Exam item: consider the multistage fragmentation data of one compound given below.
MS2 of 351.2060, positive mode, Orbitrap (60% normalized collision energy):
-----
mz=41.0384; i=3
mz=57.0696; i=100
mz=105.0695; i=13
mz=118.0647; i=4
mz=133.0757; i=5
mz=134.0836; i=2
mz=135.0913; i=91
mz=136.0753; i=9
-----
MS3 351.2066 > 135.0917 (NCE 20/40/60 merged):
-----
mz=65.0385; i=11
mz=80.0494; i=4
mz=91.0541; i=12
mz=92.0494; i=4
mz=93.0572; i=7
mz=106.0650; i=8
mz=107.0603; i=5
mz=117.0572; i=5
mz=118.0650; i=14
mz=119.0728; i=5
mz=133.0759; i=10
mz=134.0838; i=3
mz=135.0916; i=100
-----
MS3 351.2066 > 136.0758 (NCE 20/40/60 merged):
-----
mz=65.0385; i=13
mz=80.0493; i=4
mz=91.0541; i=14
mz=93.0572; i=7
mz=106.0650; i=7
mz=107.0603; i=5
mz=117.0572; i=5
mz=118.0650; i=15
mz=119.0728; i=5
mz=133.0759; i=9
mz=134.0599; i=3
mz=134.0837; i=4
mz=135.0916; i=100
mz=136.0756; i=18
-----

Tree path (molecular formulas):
C22H27N2O2+ -(C14H16O2)-> C8H11N2+
C22H27N2O2+ -(C14H17NO)-> C8H10NO+
- Precursor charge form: [M+H]+
- Molecular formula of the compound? C22H26N2O2
- Identify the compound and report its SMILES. Cc1cccc(CC(=O)Nc2ccc3c(c2)N(C(=O)C(C)(C)C)CC3)c1
